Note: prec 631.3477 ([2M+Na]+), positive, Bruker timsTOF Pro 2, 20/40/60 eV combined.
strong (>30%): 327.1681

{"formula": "C17H24N2O3"}
